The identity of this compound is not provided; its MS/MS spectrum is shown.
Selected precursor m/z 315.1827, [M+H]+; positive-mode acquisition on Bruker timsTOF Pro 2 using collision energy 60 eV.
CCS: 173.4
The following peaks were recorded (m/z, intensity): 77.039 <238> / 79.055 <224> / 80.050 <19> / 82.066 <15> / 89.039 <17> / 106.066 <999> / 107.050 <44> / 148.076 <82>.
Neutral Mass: 314.1743
Precursor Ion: C17H23N4O2+
Fragments: 148.076 C9H10NO+; 106.066 C7H8N+; 79.055 C6H7+; 77.039 C6H5+
Diagnostic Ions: 77.039 = phenyl
Formula: C17H22N4O2
Rdbe: 9
Groups: amide; tertiary amine; benzene ring; piperidine
Smiles: CC(=O)Nc1cccc(CN2CCC(c3nc(C)no3)CC2)c1
